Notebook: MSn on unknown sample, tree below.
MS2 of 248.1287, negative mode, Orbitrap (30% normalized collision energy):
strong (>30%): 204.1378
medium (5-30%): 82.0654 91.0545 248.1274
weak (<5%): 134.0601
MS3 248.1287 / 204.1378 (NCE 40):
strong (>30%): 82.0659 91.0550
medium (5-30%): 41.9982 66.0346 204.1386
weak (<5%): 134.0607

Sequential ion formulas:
C14H18NO3-, minus CO2 gives C13H18NO-
ADDUCT: [M-H]-
FORMULA: C14H19NO3
SMILES: Cc1cccc(C(=O)NC(CC(C)C)C(=O)O)c1
